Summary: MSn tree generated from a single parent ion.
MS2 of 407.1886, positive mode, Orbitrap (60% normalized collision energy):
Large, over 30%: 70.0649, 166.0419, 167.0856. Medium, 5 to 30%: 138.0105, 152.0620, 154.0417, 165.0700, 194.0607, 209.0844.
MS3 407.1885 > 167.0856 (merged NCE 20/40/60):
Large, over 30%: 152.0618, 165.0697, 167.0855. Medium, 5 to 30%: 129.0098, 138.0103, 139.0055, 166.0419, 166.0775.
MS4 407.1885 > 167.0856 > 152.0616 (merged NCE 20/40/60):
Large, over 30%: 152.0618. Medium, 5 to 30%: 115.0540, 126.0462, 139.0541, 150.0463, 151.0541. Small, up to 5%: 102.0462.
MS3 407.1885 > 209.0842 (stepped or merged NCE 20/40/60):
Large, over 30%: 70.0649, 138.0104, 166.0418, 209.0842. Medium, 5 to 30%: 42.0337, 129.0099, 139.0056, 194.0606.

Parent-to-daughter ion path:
C25H28ClN2O+ -(C12H17ClN2O)-> C13H11+ -(CH3)-> C12H8+
C25H28ClN2O+ -(C14H14O)-> C11H14ClN2+
Adduct: [M+H]+
Formula: C25H27ClN2O
Smiles: OC(CN1CCN(c2cccc(Cl)c2)CC1)C(c1ccccc1)c1ccccc1
